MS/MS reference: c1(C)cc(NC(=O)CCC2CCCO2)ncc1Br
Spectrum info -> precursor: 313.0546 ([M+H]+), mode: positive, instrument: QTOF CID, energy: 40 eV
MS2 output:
79.0543;221 81.0336;126 81.0702;615 85.0286;1000 109.0653;218 127.0758;569 186.9870;758
CCS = 161.3
